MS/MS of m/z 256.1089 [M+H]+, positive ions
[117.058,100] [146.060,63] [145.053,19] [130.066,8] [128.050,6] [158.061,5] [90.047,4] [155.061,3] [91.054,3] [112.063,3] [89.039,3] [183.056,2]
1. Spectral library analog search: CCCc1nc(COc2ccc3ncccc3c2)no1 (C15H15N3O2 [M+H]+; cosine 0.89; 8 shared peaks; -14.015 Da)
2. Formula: C14H13N3O2
3. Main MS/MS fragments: 158.061 C10H8NO+; 146.060 C9H8NO+; 145.053 C9H7NO+; 130.066 C9H8N+; 128.050 C9H6N+; 117.058 C8H7N+
4. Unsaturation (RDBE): 10
5. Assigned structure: n1nc(CC)oc1COc1cnc2ccccc2c1
6. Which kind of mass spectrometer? Bruker timsTOF Pro 2
7. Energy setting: 40 eV
8. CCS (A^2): 160.8
